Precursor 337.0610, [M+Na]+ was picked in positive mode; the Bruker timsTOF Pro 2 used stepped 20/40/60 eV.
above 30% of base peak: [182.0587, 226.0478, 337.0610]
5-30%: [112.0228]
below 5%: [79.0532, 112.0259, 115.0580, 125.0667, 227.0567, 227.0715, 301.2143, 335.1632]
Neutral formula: C16H14N2O3S
Structure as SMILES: Cc1nc(C(=O)OC(C)c2nccs2)c(-c2ccccc2)o1
